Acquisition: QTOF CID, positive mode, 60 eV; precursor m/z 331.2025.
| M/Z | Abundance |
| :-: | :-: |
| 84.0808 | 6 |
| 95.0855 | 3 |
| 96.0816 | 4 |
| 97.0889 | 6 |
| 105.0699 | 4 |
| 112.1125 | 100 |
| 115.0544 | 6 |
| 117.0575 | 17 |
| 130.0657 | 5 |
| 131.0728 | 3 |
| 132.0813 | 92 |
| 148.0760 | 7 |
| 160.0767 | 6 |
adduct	[M+H]+
neutral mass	330.1943
candidate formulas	C17H31O4P (-2.3 ppm), C19H26N2O3 (+2.7 ppm), C9H27FN8O2S (-2.9 ppm), C18H31ClO3 (-2.9 ppm), C16H27F5O (-9.0 ppm); 25 CHNOPSFCl formulas within 10 ppm
formula	C19H26N2O3
fragments	132.0813 C9H10N+, 117.0575 C8H7N+, 112.1125 C7H14N+
smiles	CC(C)(O)C1CCCN1C(=O)CCN1C(=O)CCc2ccccc21
